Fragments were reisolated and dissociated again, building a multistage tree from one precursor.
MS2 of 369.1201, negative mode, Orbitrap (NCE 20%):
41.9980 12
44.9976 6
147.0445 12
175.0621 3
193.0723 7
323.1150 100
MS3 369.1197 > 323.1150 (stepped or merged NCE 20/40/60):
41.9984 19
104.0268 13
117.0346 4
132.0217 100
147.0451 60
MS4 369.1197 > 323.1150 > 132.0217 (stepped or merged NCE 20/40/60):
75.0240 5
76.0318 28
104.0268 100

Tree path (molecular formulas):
C18H17N4O5- -(CH2O2)-> C17H15N4O3- -(C9H11N4O)-> C8H4O2-
1. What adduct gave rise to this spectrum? [M+HCOO]-
2. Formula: C17H16N4O3
3. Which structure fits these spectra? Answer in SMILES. COc1cccc2cc(C(=O)NC3CN(c4cnccn4)C3)oc12
4. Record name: 7-methoxy-N-[1-(pyrazin-2-yl)azetidin-3-yl]-1-benzofuran-2-carboxamide
